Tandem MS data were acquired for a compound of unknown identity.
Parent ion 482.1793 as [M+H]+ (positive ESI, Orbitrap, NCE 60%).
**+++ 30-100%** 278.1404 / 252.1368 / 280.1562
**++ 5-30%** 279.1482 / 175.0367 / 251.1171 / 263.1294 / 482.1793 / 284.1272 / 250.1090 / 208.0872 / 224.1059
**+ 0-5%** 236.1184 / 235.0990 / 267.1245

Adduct [M+H]+ -> M = 482.1793 - 1.0073 = 481.1720 Da
Formula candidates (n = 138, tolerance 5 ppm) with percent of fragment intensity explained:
C19H24FN7O7 -0.2 ppm, 100%
C23H27N7OS2 +0.4 ppm, 100%
C20H23ClF3N9 +0.7 ppm, 100%
C25H22F3N5O2 -1.1 ppm, 100%
Fragments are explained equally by C25H22F3N5O2 and C19H24FN7O7; identified formula C25H22F3N5O2 (-1.1 ppm, RDBE 16).
Peak-by-peak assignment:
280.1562 C16H18N5+, loss of C9H5F3O2
278.1404 C16H16N5+, loss of C9H7F3O2
263.1294 C16H15N4+, loss of C9H8F3NO2
250.1090 C14H12N5+, loss of C11H11F3O2
175.0367 C8H6F3O+, loss of C17H17N5O
Substructures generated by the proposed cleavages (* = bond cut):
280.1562 *N1CCc2cc(-c3cn(CC)c4ncnc(N)c34)ccc21
278.1404 *N1CCc2cc(-c3cn(CC)c4ncnc(N)c34)ccc21
250.1090 *N1CCc2cc(-c3cn(*)c4ncnc(N)c34)ccc21
175.0367 *Cc1cccc(OC(F)(F)F)c1
Best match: RIPK1-IN-7 (C25H22F3N5O2), SMILES CCn1cc(-c2ccc3c(c2)CCN3C(=O)Cc2cccc(OC(F)(F)F)c2)c2c(N)ncnc21
